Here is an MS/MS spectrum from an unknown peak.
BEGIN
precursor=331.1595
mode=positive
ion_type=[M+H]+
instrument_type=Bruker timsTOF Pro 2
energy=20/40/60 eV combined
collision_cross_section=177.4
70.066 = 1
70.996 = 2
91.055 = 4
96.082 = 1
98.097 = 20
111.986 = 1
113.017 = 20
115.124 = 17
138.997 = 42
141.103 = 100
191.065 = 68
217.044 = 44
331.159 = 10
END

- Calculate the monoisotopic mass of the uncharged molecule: 330.1514
- What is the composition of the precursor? C17H23N4OS+
- Annotate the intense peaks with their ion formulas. 217.044 C11H9N2OS+, 191.065 C10H11N2S+, 141.103 C7H13N2O+, 138.997 C5H3N2OS+, 98.097 C6H12N+
- Peak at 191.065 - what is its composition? C10H11N2S+
- Loss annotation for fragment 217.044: C6H14N2
- Any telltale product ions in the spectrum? 91.055 = benzyl/tropylium
- Identify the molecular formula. C17H22N4OS
- Note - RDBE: 9
- Notes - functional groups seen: tertiary amine; urea; benzene ring; piperidine; thiazole
- Top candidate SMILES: CN1CCC(NC(=O)Nc2nc(Cc3ccccc3)cs2)CC1
